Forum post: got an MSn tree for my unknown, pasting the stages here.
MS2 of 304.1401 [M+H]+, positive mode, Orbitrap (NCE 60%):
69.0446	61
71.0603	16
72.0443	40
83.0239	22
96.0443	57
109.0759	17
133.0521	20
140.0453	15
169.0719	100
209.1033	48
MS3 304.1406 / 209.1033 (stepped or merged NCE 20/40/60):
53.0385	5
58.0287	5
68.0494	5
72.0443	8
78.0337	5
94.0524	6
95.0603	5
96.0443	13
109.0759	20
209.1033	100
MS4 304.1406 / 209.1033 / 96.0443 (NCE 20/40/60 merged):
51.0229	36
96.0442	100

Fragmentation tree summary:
C14H18N5O3+, minus C5H5NO gives C9H13N4O2+, minus C4H7N3O gives C5H6NO+
Q: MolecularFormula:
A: C14H17N5O3
Q: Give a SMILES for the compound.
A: COc1nc(OC)nc(N2CC(COc3cccnc3)C2)n1
